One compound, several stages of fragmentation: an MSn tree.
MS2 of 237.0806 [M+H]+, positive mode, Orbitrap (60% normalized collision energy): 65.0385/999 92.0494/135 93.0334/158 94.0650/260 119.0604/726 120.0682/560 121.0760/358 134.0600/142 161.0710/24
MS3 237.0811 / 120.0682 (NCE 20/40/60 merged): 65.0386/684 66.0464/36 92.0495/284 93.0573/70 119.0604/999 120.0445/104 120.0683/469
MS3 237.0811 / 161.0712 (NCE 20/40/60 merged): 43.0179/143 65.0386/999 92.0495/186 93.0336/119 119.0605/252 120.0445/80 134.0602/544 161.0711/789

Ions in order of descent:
C10H13N4OS+, minus C3H5N2OS gives C7H8N2+
C10H13N4OS+, minus CH4N2S gives C9H9N2O+
formula	C10H12N4OS
class	Anilides
smiles	CC(=O)Nc1ccc(C=NNC(N)=S)cc1
name	Thiacetazone
